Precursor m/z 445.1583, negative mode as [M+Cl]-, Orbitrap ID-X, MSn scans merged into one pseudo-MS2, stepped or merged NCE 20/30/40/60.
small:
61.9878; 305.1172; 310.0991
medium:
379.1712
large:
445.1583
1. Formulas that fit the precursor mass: C20H27F5O3 (+2.1 ppm), C19H33Cl2FN2O2 (-3.4 ppm), C22H28F2O5 (-3.9 ppm); 62 CHNOPSFCl formulas within 5 ppm
2. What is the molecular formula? C22H28F2O5
3. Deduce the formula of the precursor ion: C22H28ClF2O5-
4. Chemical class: Hydroxysteroids
5. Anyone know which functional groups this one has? ketone; alcohol; steroid-type tetracycle
6. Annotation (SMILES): CC1CC2C3CC(F)C4=CC(=O)C=CC4(C)C3(F)C(O)CC2(C)C1(O)C(=O)CO
